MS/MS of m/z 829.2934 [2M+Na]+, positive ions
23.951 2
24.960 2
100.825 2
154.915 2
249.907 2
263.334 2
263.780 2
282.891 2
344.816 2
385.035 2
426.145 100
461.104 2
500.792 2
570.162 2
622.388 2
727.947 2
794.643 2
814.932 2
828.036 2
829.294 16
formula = C23H21N3O4
smiles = Cc1ccc2c(=O)cc(C(=O)Nc3c(C)n(C)n(-c4ccccc4)c3=O)oc2c1C
name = N-(1,5-dimethyl-3-oxo-2-phenyl-2,3-dihydro-1H-pyrazol-4-yl)-7,8-dimethyl-4-oxo-4H-chromene-2-carboxamide
instrument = Bruker timsTOF Pro 2
collision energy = 20 eV
ccs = 280.5
